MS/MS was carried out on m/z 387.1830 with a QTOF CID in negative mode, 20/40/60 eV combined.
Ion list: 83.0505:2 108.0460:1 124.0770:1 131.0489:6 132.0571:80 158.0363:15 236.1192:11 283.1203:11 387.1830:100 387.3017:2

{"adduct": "[M-H]-", "formula": "C23H24N4O2", "smiles": "Cc1ccccc1Cn1c(NC(=O)CCc2c(C)noc2C)nc2ccccc21"}
